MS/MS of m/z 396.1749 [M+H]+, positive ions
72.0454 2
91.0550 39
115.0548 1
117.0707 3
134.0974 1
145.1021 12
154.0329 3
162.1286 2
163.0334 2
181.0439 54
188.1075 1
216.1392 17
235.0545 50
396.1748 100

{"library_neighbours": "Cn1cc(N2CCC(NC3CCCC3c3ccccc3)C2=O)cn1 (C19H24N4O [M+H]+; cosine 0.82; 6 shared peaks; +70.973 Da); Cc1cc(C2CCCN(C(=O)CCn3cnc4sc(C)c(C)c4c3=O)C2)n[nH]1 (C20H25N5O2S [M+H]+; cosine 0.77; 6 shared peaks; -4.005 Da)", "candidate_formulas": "C11H22FN9O6 (-0.2 ppm), C22H25N3O2S (+2.2 ppm), C15H29ClF3NO5 (-2.6 ppm); 98 CHNOPSFCl formulas within 10 ppm", "formula": "C22H25N3O2S", "precursor_ion": "C22H26N3O2S+", "fragments": "216.1392 C14H18NO+, 181.0439 C8H9N2OS+, 145.1021 C11H13+, 117.0707 C9H9+, 91.0550 C7H7+", "smiles": "Cc1sc2ncn(CCC(=O)NCC3(c4ccccc4)CCC3)c(=O)c2c1C", "instrument": "Bruker timsTOF Pro 2", "collision_energy": "stepped 20/40/60 eV", "ccs": "189.4"}
